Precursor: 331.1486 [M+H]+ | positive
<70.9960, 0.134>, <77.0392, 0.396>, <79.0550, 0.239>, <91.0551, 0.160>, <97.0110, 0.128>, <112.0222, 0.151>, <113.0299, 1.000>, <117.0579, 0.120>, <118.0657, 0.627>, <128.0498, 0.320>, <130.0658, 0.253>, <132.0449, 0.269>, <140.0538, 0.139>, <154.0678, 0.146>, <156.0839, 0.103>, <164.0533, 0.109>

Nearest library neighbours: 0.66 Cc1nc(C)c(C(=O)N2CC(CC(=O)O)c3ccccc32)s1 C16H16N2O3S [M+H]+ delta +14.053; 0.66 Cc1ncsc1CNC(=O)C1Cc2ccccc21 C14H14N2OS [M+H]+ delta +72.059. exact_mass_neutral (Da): 330.1402. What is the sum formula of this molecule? C18H22N2O2S. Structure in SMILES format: Cc1nc(CC(C)C)c(C(=O)N2CC(CO)c3ccccc32)s1. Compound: {1-[2-methyl-4-(2-methylpropyl)-1,3-thiazole-5-carbonyl]-2,3-dihydro-1H-indol-3-yl}methanol. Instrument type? Bruker timsTOF Pro 2. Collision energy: 60 eV. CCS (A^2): 180.2.
